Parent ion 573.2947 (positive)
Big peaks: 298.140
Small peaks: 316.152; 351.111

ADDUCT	[2M+Na]+
FORMULA	C16H21NO3
FRAGMENTS	298.140 C16H21NNaO3+
INSTRUMENT	Bruker timsTOF Pro 2
COLLISION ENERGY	20/40/60 eV combined
CCS	232.7
